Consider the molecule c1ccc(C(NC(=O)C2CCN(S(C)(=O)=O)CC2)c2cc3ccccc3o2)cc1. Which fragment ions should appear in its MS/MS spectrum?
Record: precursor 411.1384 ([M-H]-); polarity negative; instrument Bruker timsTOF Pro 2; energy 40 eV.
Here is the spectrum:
(78.9734, 4)
(78.9859, 8)
(93.9967, 28)
(116.0505, 2)
(117.0352, 21)
(119.0505, 8)
(144.0451, 5)
(162.0594, 4)
(188.0381, 2)
(198.0921, 3)
(205.0646, 3)
(206.0734, 6)
(222.0922, 100)
(227.1190, 21)
(249.0797, 72)
(305.0959, 6)
(333.1619, 32)
(411.1386, 4)
CCS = 200.2
